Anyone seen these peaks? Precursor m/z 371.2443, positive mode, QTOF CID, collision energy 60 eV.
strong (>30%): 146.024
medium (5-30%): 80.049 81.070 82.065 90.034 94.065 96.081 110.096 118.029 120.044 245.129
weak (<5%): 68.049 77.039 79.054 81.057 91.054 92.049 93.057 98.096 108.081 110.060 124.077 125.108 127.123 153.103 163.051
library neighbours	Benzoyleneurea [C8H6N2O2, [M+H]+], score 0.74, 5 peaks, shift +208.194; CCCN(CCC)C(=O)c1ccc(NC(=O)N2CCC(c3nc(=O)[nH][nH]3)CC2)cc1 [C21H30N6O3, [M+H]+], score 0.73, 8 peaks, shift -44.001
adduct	[M+H]+
formula	C21H30N4O2
fragments	146.024 C8H4NO2+, 120.044 C7H6NO+, 96.081 C6H10N+, 94.065 C6H8N+, 90.034 C6H4N+
rdbe	9
smiles	CC1CCCCN1C(=O)c1ccc(NC(=O)N2CC3CCNCC3C2)cc1
